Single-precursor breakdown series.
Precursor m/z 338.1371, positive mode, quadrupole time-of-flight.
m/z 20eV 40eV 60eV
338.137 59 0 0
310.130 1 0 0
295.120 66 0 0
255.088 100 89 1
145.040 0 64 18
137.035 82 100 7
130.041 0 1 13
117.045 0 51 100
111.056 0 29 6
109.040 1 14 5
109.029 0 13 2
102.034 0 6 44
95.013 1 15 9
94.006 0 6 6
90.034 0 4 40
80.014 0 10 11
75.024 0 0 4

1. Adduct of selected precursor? [M+H]+
2. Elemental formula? C16H15N7O2
3. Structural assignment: Cn1nc(C(=O)Nc2cccc(-c3nnnn3C3CC3)c2)ccc1=O
